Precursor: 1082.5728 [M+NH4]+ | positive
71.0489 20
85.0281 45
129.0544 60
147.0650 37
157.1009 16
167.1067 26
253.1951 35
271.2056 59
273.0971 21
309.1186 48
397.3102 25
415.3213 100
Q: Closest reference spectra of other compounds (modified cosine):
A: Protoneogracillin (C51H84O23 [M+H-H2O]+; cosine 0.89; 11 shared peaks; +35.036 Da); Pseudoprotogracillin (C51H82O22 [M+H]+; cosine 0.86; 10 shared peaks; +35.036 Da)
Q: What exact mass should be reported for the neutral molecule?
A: 1064.5403
Q: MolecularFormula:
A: C51H84O23
Q: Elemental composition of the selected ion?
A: C51H88NO23+
Q: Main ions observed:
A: 273.0971 C12H17O7+, 147.0650 C6H11O4+, 129.0544 C6H9O3+, 85.0281 C4H5O2+, 71.0489 C4H7O+
Q: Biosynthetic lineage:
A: Terpenoids / Steroids
Q: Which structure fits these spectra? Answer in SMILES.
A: CC(CCC1(O)OC2CC3C4CC=C5CC(OC6OC(CO)C(OC7OC(CO)C(O)C(O)C7O)C(O)C6OC6OC(C)C(O)C(O)C6O)CCC5(C)C4CCC3(C)C2C1C)COC1OC(CO)C(O)C(O)C1O
Q: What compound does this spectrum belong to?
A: Protodeltonin
Q: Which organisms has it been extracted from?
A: Balanites aegyptiaca, Trigonella foenum-graecum, Dioscorea sinoparviflora, among others
Q: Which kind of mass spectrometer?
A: Orbitrap ID-X
Q: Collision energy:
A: stepped or merged NCE 15/20/60
